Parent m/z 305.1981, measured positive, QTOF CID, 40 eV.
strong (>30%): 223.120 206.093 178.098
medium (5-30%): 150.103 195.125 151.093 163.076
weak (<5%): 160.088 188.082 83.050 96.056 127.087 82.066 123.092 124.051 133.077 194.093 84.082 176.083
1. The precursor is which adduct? [M+H]+
2. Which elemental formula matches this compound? C16H24N4O2
3. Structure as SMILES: CC1CN(c2cncc(OC3CCCCC3)n2)CC1C(N)=O
